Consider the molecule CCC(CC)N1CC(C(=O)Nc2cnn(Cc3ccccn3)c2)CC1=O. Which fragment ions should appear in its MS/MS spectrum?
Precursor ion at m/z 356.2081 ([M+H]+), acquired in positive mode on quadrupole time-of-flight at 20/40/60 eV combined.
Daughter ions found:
65.039[3];
92.050[45];
100.112[11];
158.072[7];
175.098[21];
211.098[4];
229.109[19];
257.103[46];
269.104[4];
286.130[31];
356.209[100]
Ion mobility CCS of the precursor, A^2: 181.3
